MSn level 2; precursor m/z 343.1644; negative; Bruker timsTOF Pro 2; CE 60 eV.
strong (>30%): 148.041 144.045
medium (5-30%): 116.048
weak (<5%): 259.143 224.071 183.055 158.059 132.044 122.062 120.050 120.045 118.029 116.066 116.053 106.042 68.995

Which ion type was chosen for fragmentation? [M-H]-
Identify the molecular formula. C17H23F3N2O2
Name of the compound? (2S,4S)-1,2-dimethyl-N-[4-methyl-2-(2,2,2-trifluoroethoxy)phenyl]piperidine-4-carboxamide
Annotation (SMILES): Cc1ccc(NC(=O)C2CCN(C)C(C)C2)c(OCC(F)(F)F)c1
